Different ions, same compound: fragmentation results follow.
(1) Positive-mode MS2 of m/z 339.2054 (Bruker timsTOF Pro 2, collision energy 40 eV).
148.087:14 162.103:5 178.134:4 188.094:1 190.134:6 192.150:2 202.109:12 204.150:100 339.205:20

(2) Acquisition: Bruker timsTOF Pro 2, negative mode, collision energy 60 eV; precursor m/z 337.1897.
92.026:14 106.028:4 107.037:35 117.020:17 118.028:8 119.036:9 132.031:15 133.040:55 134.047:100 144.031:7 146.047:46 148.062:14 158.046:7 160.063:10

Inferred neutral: 338.1981 from 339.2054 as [M+H]+, 338.1970 from 337.1897 as [M-H]-
FORMULA: C17H22N8
FRAGMENTS: from the [M-H]- precursor, 146.047 C6H4N5-, 134.047 C5H4N5-, 133.040 C5H3N5-, 132.031 C5H2N5-, 117.020 C5HN4-
SMILES: c1nc(N2CCCC(c3nnc4n3CCCCC4)C2)c2[nH]cnc2n1
NAME: 6-(3-{5H,6H,7H,8H,9H-[1,2,4]triazolo[4,3-a]azepin-3-yl}piperidin-1-yl)-7H-purine
